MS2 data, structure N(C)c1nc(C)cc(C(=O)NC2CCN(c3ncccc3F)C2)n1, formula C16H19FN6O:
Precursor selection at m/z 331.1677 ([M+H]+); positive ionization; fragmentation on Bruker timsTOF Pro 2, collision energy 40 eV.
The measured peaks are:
95.0612:222 96.0250:190 113.0513:78 122.0718:565 123.0359:121 125.0515:667 136.0561:54 137.0519:129 145.0766:80 150.0595:193 163.0669:116 165.0827:999
